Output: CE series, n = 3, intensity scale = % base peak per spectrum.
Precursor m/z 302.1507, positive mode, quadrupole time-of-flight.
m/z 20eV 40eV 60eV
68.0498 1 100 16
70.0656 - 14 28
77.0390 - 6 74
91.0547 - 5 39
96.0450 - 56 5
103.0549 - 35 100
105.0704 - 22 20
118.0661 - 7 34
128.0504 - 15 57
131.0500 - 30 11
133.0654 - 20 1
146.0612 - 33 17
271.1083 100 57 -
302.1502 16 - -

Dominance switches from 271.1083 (C15H15N2O3+) to 103.0549 (C8H7+) across the collision energy range.
Which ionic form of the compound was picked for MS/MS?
[M+H]+
Major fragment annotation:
271.1083 C15H15N2O3+, 146.0612 C9H8NO+, 133.0654 C9H9O+, 131.0500 C9H7O+, 128.0504 C9H6N+, 118.0661 C8H8N+, 105.0704 C8H9+, 103.0549 C8H7+
Give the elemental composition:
C16H19N3O3
Elucidated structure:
C1(=O)N(CCc2cccc(C(=O)NC)c2)C(=O)C2CCCN12
Name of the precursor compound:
3-(2-{1,3-dioxo-hexahydro-1H-pyrrolo[1,2-c]imidazol-2-yl}ethyl)-N-methylbenzamide
